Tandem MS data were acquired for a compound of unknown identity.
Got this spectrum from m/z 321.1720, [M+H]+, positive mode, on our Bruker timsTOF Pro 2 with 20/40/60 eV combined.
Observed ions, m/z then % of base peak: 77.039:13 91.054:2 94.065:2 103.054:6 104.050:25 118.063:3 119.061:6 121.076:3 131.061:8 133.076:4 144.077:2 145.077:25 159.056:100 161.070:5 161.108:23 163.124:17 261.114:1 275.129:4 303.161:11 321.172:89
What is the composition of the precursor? C19H21N4O+
Peak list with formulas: 159.056 C9H7N2O+; 145.077 C9H9N2+; 104.050 C7H6N+
Motif-indicating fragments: 77.039 = phenyl
Neutral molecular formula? C19H20N4O
Molecular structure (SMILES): Cc1ccc2[nH]nc(C(=O)Nc3ccccc3N3CCCC3)c2c1
